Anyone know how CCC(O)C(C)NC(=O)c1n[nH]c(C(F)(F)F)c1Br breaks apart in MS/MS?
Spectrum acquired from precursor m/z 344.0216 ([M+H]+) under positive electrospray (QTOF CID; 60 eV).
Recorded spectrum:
above 30% of base peak: 113.9922	164.9163	240.9238 [C5HBrF3N2O+]
5-30%: 86.0974 [C5H12N+]	192.9097	220.9165
CCS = 160.8
